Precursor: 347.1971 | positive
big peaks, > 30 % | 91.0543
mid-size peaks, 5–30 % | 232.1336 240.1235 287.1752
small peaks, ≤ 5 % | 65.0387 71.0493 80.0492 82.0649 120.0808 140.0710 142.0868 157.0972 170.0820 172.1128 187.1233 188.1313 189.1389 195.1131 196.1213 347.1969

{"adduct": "[M+H]+", "formula": "C19H26N2O4", "diagnostic_ions": "91.0543 = benzyl/tropylium", "smiles": "C(=O)(NC1(C(=O)OC)CCCN(Cc2ccccc2)C1)C1CCCO1", "instrument": "Bruker timsTOF Pro 2", "collision_energy": "40 eV", "ccs": "181.8"}
